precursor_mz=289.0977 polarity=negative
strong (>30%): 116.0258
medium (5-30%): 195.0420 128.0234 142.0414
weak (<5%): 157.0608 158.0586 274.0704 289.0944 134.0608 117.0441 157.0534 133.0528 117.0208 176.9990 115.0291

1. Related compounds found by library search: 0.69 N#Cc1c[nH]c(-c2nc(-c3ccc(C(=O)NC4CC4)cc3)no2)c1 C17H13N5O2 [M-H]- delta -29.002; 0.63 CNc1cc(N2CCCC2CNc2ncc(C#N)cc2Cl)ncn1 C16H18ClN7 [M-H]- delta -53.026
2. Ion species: [M-H]-
3. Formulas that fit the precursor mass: C13H15ClN6 (+1.0 ppm), C7H19FN4O5S (-3.6 ppm), C7H20Cl2N6O2 (+8.6 ppm), C9H21Cl2FN4O (-9.2 ppm); 39 CHNOPSFCl formulas within 10 ppm
4. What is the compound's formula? C13H15ClN6
5. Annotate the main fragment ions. 274.0704 C12H11ClN6-, 128.0234 C7H2N3-, 116.0258 C6H2N3-
6. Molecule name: 5-chloro-6-({[4-methyl-5-(propan-2-yl)-4H-1,2,4-triazol-3-yl]methyl}amino)pyridine-3-carbonitrile
7. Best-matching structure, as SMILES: CC(C)c1nnc(CNc2ncc(C#N)cc2Cl)n1C
8. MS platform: Bruker timsTOF Pro 2
9. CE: 40 eV
10. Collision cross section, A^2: 169.9
